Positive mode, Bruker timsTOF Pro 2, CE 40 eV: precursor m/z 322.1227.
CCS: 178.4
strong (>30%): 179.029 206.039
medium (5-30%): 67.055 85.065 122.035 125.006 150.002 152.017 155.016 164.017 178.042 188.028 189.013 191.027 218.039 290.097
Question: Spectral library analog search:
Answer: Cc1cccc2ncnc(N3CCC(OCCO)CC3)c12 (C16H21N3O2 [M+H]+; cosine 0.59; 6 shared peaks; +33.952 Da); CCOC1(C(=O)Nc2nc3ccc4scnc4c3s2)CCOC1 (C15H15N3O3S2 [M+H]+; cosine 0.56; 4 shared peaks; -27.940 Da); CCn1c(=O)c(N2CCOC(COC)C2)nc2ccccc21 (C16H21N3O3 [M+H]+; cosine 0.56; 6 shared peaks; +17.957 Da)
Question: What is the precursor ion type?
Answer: [M+H]+
Question: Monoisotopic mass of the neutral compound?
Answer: 321.1147
Question: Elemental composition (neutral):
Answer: C15H19N3O3S
Question: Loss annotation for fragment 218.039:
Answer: C5H12O2
Question: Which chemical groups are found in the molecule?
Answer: amide; methoxy; thiophene; pyrazole
Question: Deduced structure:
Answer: COCc1ccsc1C(=O)Nc1cnn(CC2CCCO2)c1
Question: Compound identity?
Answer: 3-(methoxymethyl)-N-{1-[(oxolan-2-yl)methyl]-1H-pyrazol-4-yl}thiophene-2-carboxamide
